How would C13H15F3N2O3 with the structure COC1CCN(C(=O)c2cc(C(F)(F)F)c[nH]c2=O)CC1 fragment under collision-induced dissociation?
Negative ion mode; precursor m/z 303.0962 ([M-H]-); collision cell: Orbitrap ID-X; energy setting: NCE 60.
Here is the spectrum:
INTENSE [>30%]: [114.9996 133.0139 142.0103 162.0166 188.0711 236.0721 256.0785]
MODERATE [5-30%]: [41.9981 74.0033 88.0002 136.0011 140.0148 149.0087 161.0088 175.0243 190.0117 224.0522 253.0587 271.0695 303.0955]
